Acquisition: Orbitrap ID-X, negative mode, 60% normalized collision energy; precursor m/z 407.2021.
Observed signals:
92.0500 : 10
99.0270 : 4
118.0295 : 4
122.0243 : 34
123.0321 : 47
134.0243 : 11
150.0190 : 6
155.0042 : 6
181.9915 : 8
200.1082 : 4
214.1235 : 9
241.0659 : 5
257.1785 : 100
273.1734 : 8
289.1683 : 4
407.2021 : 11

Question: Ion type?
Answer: [M-H]-
Question: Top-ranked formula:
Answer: C21H32N2O4S
Question: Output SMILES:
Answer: CCCCC1CCC(C(=O)Nc2ccc(S(=O)(=O)N3CCOCC3)cc2)CC1
